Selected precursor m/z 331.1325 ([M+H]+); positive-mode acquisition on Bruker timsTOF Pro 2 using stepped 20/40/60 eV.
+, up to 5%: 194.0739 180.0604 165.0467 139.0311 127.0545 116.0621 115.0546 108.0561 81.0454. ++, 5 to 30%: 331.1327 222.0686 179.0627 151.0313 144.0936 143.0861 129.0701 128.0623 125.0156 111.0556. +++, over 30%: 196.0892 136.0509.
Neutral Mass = 330.1247
Formula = C17H19ClN4O
Precursor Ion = C17H20ClN4O+
Fragments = 196.0892 C11H15ClN+; 144.0936 C11H12+; 136.0509 C6H6N3O+; 129.0701 C10H9+; 125.0156 C7H6Cl+
Diagnostic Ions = 125.0156 = chlorobenzyl
Smiles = Cc1nnccc1NC(=O)N1CCC(c2cccc(Cl)c2)CC1
